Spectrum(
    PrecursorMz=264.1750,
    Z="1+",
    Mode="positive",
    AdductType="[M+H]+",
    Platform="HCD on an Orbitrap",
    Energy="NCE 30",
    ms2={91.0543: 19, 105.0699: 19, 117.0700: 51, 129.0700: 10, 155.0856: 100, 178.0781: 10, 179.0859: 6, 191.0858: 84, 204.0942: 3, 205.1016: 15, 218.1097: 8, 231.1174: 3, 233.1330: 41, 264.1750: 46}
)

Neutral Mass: 263.1674
Precursor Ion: C19H22N+
Fragments: 191.0858 C15H11+; 155.0856 C12H11+; 117.0700 C9H9+
Diagnostic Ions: 91.0543 = benzyl/tropylium
Formula: C19H21N
Rdbe: 10
Groups: secondary amine; benzene ring
Name: protriptyline
Smiles: CNCCCC1c2ccccc2C=Cc2ccccc21
